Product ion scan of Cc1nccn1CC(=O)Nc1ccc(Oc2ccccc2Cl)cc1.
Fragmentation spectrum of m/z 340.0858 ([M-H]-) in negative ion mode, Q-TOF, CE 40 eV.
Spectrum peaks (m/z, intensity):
134.025 100 C7H4NO2-
121.040 91 C6H5N2O-
93.047 65 C5H5N2-
81.046 28 C4H5N2-
244.018 24 C13H7ClNO2-
218.038 20 C12H9ClNO-
340.087 19 C18H15ClN3O2-
126.995 12 C6H4ClO-
CCS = 189.7
